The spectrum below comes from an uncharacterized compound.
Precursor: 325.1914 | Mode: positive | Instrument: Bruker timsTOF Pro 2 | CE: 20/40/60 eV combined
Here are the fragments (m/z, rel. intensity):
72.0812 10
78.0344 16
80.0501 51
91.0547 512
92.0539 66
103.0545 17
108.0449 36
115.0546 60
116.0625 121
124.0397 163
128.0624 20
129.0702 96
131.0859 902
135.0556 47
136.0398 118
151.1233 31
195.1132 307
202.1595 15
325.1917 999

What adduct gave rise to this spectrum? [M+H]+. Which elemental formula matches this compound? C20H24N2O2. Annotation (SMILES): CCCN(Cc1ncccc1C(=O)O)C1CCc2ccccc2C1.
